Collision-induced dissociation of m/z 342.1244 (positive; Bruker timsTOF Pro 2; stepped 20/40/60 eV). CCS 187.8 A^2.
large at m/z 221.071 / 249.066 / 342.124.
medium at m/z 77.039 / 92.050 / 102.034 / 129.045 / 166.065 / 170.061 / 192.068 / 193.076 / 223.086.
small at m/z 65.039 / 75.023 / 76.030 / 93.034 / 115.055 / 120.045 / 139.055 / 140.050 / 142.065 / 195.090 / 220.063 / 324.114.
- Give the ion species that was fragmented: [M+H]+
- Which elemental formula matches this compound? C21H15N3O2
- Canonical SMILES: O=C(Nc1ccccc1)c1cccc(Oc2cnc3ccccc3n2)c1
